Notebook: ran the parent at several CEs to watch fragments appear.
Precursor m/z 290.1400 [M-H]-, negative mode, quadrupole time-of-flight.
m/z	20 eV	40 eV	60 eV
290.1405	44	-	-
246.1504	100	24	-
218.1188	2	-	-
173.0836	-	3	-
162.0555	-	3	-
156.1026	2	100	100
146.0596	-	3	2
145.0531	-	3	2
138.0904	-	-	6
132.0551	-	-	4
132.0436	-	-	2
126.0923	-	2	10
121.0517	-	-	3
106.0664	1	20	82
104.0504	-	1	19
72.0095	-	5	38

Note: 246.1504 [C15H20NO2-] is the top peak at low CE, replaced by 156.1026 [C8H14NO2-] once the energy is high.
Q: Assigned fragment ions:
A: 246.1504 C15H20NO2-, 156.1026 C8H14NO2-, 126.0923 C7H12NO-, 106.0664 C7H8N-, 104.0504 C7H6N-, 72.0095 C2H2NO2-
Q: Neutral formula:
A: C16H21NO4
Q: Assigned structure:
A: Cc1ccc(NC(=O)C2OCCC2C(C)C)cc1C(=O)O
